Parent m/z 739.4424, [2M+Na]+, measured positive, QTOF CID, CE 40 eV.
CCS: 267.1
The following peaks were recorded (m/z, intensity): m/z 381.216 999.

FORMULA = C21H30N2O3
